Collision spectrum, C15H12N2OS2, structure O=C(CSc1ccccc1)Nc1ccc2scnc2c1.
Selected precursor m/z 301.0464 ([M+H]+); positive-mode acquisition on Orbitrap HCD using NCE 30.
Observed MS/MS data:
123.026   399 C7H7S+
151.033   1000 C7H7N2S+
191.028   402 C9H7N2OS+
192.035   63 C9H8N2OS+
301.047   482 C15H13N2OS2+
